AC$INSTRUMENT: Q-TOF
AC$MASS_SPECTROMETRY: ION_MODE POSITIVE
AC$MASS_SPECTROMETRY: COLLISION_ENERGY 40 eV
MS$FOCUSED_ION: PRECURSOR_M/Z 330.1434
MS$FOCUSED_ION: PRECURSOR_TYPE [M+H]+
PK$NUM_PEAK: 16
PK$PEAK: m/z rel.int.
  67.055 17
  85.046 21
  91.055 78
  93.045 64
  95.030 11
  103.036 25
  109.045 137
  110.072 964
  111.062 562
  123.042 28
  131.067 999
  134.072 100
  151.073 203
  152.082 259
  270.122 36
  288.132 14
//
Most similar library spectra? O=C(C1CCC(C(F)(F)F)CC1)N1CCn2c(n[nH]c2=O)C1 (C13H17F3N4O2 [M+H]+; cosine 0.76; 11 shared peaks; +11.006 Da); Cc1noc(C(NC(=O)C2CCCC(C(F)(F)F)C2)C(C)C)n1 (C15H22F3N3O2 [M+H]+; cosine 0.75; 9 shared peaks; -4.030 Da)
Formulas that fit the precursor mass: C18H20FN3S (-0.2 ppm), C15H18F3N3O2 (+3.1 ppm), C11H25Cl2N5O2 (-7.3 ppm); 48 CHNOPSFCl formulas within 10 ppm
Give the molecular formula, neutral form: C15H18F3N3O2
In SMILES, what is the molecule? N(C(=O)C1CCCC(C(F)(F)F)C1)c1ncccc1NC(C)=O
